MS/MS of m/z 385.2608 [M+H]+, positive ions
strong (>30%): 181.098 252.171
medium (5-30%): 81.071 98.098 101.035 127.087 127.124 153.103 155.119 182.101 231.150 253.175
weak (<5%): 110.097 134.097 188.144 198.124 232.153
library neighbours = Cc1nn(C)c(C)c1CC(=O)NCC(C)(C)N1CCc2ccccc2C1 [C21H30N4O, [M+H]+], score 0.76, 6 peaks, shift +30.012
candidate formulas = C22H32N4O2 (+2.6 ppm), C12H30F2N10O2 (+3.6 ppm), C17H38FN2O4P (-4.7 ppm); 38 CHNOPSFCl formulas within 10 ppm
formula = C22H32N4O2
name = 3-oxo-N-[2-(1,2,3,4-tetrahydroisoquinolin-2-yl)butyl]-decahydroquinoxaline-1-carboxamide
smiles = CCC(CNC(=O)N1CC(=O)NC2CCCCC21)N1CCc2ccccc2C1
instrument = Bruker timsTOF Pro 2
collision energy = 40 eV
ccs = 200.2
